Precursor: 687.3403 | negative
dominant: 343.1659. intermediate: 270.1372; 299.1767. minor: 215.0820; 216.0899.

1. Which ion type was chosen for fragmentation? [2M-H]-
2. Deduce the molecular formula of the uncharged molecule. C19H24N2O4
3. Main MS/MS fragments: 343.1659 C19H23N2O4-, 299.1767 C18H23N2O2-, 215.0820 C12H11N2O2-
4. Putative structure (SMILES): CCOc1cc2nccc(N3CCC(C(=O)O)CC3)c2cc1OCC
5. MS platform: Bruker timsTOF Pro 2
6. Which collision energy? stepped 20/40/60 eV
7. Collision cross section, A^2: 259.8
